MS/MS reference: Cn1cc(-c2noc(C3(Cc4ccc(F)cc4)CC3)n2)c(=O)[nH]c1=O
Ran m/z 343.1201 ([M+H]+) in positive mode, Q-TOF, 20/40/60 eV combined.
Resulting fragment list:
LOW ABUNDANCE (below 5%)	128.063; 83.030
LESS ABUNDANT (5-30%)	134.054; 135.061 [C9H8F+]; 129.071; 121.046 [C8H6F+]; 147.061 [C10H8F+]; 133.046 [C9H6F+]
ABUNDANT (above 30% of base peak)	109.046 [C7H6F+]; 149.077 [C10H10F+]; 177.072; 343.121 [C17H16FN4O3+]
Ion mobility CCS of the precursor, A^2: 176.0
